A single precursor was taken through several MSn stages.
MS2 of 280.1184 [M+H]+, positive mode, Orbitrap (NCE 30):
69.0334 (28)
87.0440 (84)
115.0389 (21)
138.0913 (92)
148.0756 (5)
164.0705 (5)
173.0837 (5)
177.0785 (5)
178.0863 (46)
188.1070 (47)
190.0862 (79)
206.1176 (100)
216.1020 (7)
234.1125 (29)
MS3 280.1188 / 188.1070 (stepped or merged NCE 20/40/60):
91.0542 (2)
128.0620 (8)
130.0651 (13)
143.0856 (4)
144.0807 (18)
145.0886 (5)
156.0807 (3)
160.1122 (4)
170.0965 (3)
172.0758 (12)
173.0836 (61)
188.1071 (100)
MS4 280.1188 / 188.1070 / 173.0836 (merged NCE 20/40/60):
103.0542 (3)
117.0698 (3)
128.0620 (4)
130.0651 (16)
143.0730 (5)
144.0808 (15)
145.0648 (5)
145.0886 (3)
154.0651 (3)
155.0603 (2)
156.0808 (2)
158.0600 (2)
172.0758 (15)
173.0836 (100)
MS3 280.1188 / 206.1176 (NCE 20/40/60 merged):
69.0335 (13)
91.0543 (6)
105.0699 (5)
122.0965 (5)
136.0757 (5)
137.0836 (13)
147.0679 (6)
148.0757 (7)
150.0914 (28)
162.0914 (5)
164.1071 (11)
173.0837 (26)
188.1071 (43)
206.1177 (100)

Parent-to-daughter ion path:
C14H18NO5+, minus C2H4O4 gives C12H14NO+, minus CH3 gives C11H11NO+
C14H18NO5+, minus C2H2O3 gives C12H16NO2+
FORMULA	C14H17NO5
SMILES	Cc1ccc(NC(=O)C2CCC(C(=O)O)O2)c(C)c1O
